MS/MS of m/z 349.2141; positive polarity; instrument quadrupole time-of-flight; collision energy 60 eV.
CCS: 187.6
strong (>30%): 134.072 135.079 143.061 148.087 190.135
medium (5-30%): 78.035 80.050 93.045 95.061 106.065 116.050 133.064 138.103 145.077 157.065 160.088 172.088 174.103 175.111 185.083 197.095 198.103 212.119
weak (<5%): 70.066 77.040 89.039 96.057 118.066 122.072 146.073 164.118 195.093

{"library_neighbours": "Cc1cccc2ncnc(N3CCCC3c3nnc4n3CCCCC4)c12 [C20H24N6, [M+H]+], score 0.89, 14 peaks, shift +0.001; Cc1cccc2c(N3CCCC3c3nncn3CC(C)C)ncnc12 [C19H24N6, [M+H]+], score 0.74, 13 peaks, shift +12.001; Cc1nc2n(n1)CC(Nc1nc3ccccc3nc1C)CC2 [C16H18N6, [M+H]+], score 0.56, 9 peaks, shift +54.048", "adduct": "[M+H]+", "formula": "C20H24N6", "smiles": "Cc1ccc2ncnc(N3CCCC3c3nnc4n3CCCCC4)c2c1"}
